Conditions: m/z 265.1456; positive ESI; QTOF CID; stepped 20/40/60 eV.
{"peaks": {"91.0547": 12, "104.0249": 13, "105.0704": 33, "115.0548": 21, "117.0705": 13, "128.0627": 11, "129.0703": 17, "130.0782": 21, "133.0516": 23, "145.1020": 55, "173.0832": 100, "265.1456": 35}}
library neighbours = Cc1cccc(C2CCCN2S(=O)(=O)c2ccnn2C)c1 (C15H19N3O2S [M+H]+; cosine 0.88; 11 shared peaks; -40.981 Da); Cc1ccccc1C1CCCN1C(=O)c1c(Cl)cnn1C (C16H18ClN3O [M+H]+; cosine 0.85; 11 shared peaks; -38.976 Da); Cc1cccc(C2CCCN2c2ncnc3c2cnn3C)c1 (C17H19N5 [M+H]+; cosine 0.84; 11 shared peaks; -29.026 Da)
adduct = [M+H]+
formula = C16H16N4
fragments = 173.0832 C9H9N4+, 145.1020 C11H13+, 133.0516 C6H5N4+, 130.0782 C10H10+, 105.0704 C8H9+
name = 5-[2-(2-methylphenyl)pyrrolidin-1-yl]pyrazine-2-carbonitrile
smiles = Cc1ccccc1C1CCCN1c1cnc(C#N)cn1
